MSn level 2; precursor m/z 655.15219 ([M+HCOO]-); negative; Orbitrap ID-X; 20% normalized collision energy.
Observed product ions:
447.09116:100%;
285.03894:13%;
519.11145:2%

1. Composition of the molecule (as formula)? C27H30O16
2. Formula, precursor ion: C28H31O18-
3. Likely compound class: Phenylpropanoids and polyketides > Flavonoids > Flavonoid glycosides
4. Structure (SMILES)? O=c1cc(-c2ccc(OC3OC(CO)C(O)C(O)C3O)c(OC3OC(CO)C(O)C(O)C3O)c2)oc2cc(O)cc(O)c12
5. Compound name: Luteolin 3',4'-di-O-beta-D-glucopyranoside
